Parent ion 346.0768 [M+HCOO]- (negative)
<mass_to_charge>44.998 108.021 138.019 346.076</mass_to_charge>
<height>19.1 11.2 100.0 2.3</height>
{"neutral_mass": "301.0798", "candidate_formulas": "C16H13ClFN3 (+1.3 ppm), C6H11ClF3N9 (+2.6 ppm), C12H15NO8 (-3.9 ppm); 22 CHNOPSFCl formulas within 5 ppm", "formula": "C12H15NO8", "fragments": "138.019 C6H4NO3-; 108.021 C6H4O2-; 44.998 CHO2-", "groups": "alcohol; nitro; glycoside; benzene ring", "name": "p-Nitrophenyl-alpha-galactopyranoside", "smiles": "O=[N+]([O-])c1ccc(OC2OC(CO)C(O)C(O)C2O)cc1", "instrument": "Orbitrap ID-X", "collision_energy": "stepped or merged NCE 15/20/60"}
